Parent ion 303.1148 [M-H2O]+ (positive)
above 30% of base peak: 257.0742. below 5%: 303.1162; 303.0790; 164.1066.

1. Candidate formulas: C14H19N5O2S (-0.1 ppm), C15H25Cl2NO2 (-1.0 ppm), C9H22F2N3O5P (-1.9 ppm), C8H22Cl2FN7O (+3.8 ppm), C9H19F4N5OS (+4.0 ppm); 22 CHNOPSFCl formulas within 5 ppm
2. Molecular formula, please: C14H19N5O2S
3. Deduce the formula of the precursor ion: C14H17N5OS+
4. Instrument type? Orbitrap ID-X
5. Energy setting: NCE 20
